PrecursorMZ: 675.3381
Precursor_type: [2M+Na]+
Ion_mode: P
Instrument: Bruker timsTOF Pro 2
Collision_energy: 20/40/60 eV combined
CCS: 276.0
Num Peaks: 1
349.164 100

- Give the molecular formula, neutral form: C18H22N4O2
